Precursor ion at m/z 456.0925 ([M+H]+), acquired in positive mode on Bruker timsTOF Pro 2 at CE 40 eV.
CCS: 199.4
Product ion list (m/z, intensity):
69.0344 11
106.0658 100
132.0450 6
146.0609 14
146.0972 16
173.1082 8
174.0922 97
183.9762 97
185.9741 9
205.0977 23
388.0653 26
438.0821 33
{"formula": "C22H22BrN3O3", "smiles": "O=C(NCc1cccc(NC(=O)C2CC2)c1)C1CC(=O)N(c2ccc(Br)cc2)C1", "name": "1-(4-bromophenyl)-N-[(3-cyclopropaneamidophenyl)methyl]-5-oxopyrrolidine-3-carboxamide"}
